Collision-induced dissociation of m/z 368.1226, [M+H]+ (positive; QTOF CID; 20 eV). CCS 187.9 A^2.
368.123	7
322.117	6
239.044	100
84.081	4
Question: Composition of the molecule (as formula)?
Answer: C17H16F3N3O3
Question: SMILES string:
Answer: O=C(O)C1CCCCN1C(=O)c1ccc(-n2ccc(C(F)(F)F)n2)cc1
Question: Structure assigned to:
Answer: 1-{4-[3-(trifluoromethyl)-1H-pyrazol-1-yl]benzoyl}piperidine-2-carboxylic acid
